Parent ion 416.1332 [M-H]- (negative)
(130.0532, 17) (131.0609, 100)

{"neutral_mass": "417.1401", "candidate_formulas": "C23H17F2N5O (+0.9 ppm), C15H21F2N7O3S (+2.4 ppm), C20H23F4NO2S (+4.6 ppm); 79 CHNOPSFCl formulas within 5 ppm", "formula": "C23H17F2N5O", "groups": "benzene ring, imidazole, pyrazole, pyrimidine", "smiles": "Cc1ccc(-c2cc(C(F)F)n3ncc(C(=O)n4c(C)nc5ccccc54)c3n2)cc1", "instrument": "Orbitrap ID-X, MSn scans merged into one pseudo-MS2", "collision_energy": "NCE 20/30/40/60 merged"}
